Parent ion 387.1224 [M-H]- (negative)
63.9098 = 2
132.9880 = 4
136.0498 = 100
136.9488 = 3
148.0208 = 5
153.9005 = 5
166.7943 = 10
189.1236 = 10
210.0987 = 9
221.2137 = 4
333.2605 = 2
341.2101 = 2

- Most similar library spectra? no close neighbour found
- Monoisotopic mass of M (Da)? 388.1302
- MolecularFormula: C19H21ClN4O3
- What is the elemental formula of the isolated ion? C19H20ClN4O3-
- Determine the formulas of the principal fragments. 136.0498 C6H6N3O-
- Resolved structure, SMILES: CC(C)C(=O)Nc1cc(C(=O)NCCNC(=O)c2ccc(Cl)cc2)ccn1
- Instrument: Bruker timsTOF Pro 2
- Collision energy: 60 eV
- Collision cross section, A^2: 207.9
